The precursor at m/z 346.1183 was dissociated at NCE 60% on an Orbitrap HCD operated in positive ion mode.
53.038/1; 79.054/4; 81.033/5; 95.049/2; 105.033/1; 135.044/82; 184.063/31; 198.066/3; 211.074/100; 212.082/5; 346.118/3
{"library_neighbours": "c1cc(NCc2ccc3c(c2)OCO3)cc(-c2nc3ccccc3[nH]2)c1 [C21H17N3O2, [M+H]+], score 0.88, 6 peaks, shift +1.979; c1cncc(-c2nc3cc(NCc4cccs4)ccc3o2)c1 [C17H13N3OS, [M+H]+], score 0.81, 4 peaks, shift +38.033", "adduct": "[M+H]+", "formula": "C20H15N3O3", "fragments": "212.082 C12H10N3O+; 135.044 C8H7O2+; 81.033 C5H5O+", "groups": "aniline nitrogen; benzene ring; pyridine", "smiles": "c1cc2c(cc1CNc1ccc(-c3nc4ncccc4o3)cc1)OCO2", "name": "N-(1,3-benzodioxol-5-ylmethyl)-4-([1,3]oxazolo[4,5-b]pyridin-2-yl)aniline"}
